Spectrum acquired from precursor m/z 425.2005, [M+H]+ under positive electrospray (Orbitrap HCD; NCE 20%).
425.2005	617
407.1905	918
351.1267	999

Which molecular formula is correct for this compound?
C25H29ClN2O2
Fragment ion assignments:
351.1267 C21H20ClN2O+
Write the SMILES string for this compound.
C1(C)(C)CC(c2cc(-c3ccc(Cl)cc3)n(-c3ccccc3OC)n2)CC(C)(C)O1
Compound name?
Cav 2.2 blocker 1
